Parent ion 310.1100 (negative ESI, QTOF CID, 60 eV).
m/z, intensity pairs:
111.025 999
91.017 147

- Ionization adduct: [M-H]-
- Based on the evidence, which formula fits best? C15H18FNO5
- Detected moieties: carboxylic acid, amide, benzene ring, morpholine, aryl fluoride
- What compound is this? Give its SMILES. CC(Oc1cccc(F)c1)C(=O)N1CCOCC1CC(=O)O
